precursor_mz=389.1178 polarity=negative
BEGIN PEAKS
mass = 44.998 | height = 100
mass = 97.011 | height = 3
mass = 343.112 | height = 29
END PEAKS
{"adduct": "[M+HCOO]-", "formula": "C18H20N2O3S", "precursor_ion": "C19H21N2O5S-", "fragments": "343.112 C18H19N2O3S-", "neutral_losses": "CH2O2 (formic acid from the adduct) to 343.112", "rdbe": "10", "smiles": "COc1ccc(N2CC(CNC(=O)Cc3cccs3)CC2=O)cc1", "instrument": "Orbitrap ID-X", "collision_energy": "NCE 20%"}
